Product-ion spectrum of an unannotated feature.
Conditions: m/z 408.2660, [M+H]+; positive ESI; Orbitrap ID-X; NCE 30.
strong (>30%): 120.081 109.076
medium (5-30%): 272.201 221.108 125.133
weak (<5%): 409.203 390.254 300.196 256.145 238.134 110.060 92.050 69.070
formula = C25H33N3O2
smiles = CC(C)C1CCC(C(=O)NC(Cc2ccccc2)C(=O)NCc2ccccn2)CC1
